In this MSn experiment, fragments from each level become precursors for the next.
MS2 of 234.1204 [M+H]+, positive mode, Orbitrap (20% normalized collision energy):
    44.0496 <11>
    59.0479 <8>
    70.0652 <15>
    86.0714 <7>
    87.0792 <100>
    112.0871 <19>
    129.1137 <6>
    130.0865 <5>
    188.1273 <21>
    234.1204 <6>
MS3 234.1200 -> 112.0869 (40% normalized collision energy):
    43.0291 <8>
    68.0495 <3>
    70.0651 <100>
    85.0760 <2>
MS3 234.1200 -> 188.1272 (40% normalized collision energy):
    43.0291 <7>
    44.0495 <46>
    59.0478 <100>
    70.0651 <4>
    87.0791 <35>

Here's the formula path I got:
C7H16N5O4+ -(C2H6N2O4)-> C5H10N3+
C7H16N5O4+ -(NO2)-> C7H16N4O2+
Molecular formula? C7H15N5O4. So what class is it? Amino acids, peptides, and analogues. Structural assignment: COC(=O)C(N)CCCN=C(N)N[N+](=O)[O-].
